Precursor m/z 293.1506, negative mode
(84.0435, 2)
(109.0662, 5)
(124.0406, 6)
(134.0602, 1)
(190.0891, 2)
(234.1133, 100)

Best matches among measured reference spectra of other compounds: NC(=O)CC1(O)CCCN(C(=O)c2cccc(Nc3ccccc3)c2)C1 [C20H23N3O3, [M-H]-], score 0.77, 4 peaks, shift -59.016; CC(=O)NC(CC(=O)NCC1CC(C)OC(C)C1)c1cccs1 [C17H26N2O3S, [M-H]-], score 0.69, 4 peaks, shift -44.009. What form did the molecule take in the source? [M-H]-. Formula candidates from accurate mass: C15H22N2O4 (-0.3 ppm), C8H22N8O2S (-2.6 ppm), C12H23FN2O5 (-4.2 ppm), C14H25F2O2P (+6.3 ppm); 22 CHNOPSFCl formulas within 10 ppm. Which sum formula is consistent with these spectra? C15H22N2O4. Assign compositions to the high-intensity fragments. 234.1133 C13H16NO3-, 124.0406 C6H6NO2-, 109.0662 C7H9O-. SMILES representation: CC(C)c1ccoc1C(=O)N1CCCC(O)(CC(N)=O)C1. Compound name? 2-{3-hydroxy-1-[3-(propan-2-yl)furan-2-carbonyl]piperidin-3-yl}acetamide. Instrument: Bruker timsTOF Pro 2. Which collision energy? 20 eV. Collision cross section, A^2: 168.4.
